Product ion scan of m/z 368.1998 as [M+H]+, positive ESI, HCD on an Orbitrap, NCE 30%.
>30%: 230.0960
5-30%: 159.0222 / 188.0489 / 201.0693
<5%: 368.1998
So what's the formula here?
C18H29N3O3S
State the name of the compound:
1-cyclopropyl-2-{[3,5-dimethyl-1-(propan-2-yl)-1H-pyrazol-4-yl]sulfonyl}-7-oxa-2-azaspiro[3.5]nonane
Connectivity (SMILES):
Cc1nn(C(C)C)c(C)c1S(=O)(=O)N1CC2(CCOCC2)C1C1CC1
